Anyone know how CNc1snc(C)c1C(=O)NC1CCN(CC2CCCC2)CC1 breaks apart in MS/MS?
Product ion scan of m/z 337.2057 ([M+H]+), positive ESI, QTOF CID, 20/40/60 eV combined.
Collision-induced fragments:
large, over 30%:
155.028 [C6H7N2OS+] 337.206 [C17H29N4OS+] 166.159 [C11H20N+]
medium, 5 to 30%:
183.186 [C11H23N2+] 86.006 98.097 [C6H12N+] 114.001 82.028 [C4H4NO+] 157.024
small, up to 5%:
84.081 [C5H10N+] 74.006 209.165 [C12H21N2O+]
